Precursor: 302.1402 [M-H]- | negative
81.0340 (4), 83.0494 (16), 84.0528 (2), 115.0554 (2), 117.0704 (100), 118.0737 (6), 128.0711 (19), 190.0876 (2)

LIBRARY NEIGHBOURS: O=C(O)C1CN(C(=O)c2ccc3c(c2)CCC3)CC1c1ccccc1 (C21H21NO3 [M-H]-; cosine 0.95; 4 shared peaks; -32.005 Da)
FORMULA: C17H21NO4
PRECURSOR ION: C17H20NO4-
FRAGMENTS: 128.0711 C6H10NO2-, 117.0704 C9H9-, 83.0494 C5H7O-, 81.0340 C5H5O-
SMILES: O=C(O)C1CN(C(=O)C2(O)CCCC2)CC1c1ccccc1
INSTRUMENT: Bruker timsTOF Pro 2
COLLISION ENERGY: 40 eV
CCS: 174.7
